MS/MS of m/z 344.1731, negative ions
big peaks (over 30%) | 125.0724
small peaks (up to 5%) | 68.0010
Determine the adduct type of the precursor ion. [M-H]-. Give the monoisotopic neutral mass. 345.1801. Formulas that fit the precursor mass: C17H23N5O3 (+0.8 ppm), C14H30ClF2N3S (-3.8 ppm), C17H28FNO3S (+8.6 ppm); 37 CHNOPSFCl formulas within 10 ppm. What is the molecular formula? C17H23N5O3. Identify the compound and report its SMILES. CC(C)(C)c1nc(CN2CCN(C(=O)c3cccnc3O)CC2)no1. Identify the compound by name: 3-{4-[(5-tert-butyl-1,2,4-oxadiazol-3-yl)methyl]piperazine-1-carbonyl}pyridin-2-ol. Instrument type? Bruker timsTOF Pro 2. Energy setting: 40 eV. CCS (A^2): 184.5.
